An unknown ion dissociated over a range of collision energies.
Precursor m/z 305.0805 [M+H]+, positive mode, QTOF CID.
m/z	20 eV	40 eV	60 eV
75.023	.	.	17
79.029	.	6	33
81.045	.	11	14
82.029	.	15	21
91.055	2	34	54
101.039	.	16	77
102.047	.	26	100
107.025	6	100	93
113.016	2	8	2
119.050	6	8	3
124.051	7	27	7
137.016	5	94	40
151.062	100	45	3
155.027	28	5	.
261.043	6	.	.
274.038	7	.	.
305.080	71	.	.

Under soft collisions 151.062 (C6H7N4O+) leads; under hard collisions 102.047 (C8H6+) leads.
Major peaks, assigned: 155.027 C8H8ClO+, 151.062 C6H7N4O+, 137.016 C8H6Cl+, 102.047 C8H6+, 101.039 C8H5+, 91.055 C7H7+, 75.023 C6H3+. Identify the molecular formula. C14H13ClN4O2. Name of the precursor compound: 2-(3-chlorophenyl)-2-({3-methyl-[1,2]oxazolo[5,4-d]pyrimidin-4-yl}amino)ethan-1-ol. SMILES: Cc1noc2ncnc(NC(CO)c3cccc(Cl)c3)c12.
